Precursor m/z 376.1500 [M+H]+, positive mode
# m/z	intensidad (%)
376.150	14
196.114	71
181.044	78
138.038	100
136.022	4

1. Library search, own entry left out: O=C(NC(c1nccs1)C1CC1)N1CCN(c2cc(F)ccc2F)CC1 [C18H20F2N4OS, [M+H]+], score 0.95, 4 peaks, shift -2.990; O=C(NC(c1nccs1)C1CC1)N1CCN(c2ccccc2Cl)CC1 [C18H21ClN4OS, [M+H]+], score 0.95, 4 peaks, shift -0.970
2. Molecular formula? C19H22FN3O2S
3. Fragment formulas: 196.114 C11H15FNO+
4. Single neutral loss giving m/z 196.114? C8H8N2OS
5. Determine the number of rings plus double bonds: 10
6. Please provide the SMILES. O=C(NC(c1nccs1)C1CC1)N1CCC(Oc2ccc(F)cc2)CC1
7. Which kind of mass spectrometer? Bruker timsTOF Pro 2
8. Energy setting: 20 eV
9. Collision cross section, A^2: 192.7
